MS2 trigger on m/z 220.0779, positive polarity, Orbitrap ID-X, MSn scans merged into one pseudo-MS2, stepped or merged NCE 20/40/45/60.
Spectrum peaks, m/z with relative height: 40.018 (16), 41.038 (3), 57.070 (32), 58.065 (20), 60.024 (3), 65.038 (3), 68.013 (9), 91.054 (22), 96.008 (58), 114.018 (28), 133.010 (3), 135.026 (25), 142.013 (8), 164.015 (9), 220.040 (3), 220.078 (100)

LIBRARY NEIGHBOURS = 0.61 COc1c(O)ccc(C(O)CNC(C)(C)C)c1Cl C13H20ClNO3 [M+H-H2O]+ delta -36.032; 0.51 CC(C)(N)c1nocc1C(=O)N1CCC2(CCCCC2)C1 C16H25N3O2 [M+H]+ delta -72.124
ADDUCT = [M+H]+
CANDIDATE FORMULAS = C9H11F2NO3 (-0.3 ppm), C7H13F4NS (+0.6 ppm), C4H12ClF2N5O (+3.6 ppm), C12H10FNO2 (+4.9 ppm); 5 CHNOPSFCl formulas within 5 ppm
FORMULA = C9H11F2NO3
FRAGMENTS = 68.013 C3H2NO+, 57.070 C4H9+, 41.038 C3H5+
DIAGNOSTIC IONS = 57.070 = butyl cation
SMILES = CC(C)(C)c1nc(C(F)F)c(C(=O)O)o1
